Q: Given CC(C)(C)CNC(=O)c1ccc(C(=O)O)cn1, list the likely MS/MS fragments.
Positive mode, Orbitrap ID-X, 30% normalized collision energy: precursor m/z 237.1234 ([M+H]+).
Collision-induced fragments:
+++ (over 30%)	43.054 71.085 140.034 149.035 167.045
++ (5 to 30%)	41.039 237.124
+ (up to 5%)	209.129
